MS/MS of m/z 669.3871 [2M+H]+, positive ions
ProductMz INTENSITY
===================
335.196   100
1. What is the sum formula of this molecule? C18H26N2O4
2. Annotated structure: CC(C)CC1COCCN1C(=O)NCc1ccc2c(c1)OCCO2
3. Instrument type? Bruker timsTOF Pro 2
4. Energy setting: 20 eV
5. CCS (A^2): 259.0
